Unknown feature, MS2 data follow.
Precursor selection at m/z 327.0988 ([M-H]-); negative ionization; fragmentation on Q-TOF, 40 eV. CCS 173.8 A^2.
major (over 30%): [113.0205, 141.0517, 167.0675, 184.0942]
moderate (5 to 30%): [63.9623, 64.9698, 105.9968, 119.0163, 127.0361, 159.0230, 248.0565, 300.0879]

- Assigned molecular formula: C15H18F2N2O2S
- Can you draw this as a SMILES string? CC(CCc1ccc(F)c(F)c1)NS(=O)(=O)CC1(C#N)CC1
